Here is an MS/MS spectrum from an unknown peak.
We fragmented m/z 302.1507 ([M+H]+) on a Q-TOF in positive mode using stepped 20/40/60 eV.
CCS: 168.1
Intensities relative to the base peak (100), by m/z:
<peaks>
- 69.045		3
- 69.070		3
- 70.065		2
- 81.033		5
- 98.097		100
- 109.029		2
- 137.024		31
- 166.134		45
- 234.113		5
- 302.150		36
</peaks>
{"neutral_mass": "301.1426", "precursor_ion": "C16H20N3O3+", "fragments": "234.113 C13H16NO3+; 166.134 C9H16N3+; 137.024 C7H5O3+; 98.097 C6H12N+; 81.033 C5H5O+; 69.070 C5H9+", "formula": "C16H19N3O3", "rdbe": "9", "groups": "amide; phenol; benzene ring; piperidine; imidazole", "smiles": "CC1CCN(C(=O)c2ccc(O)cc2O)CC1n1ccnc1"}
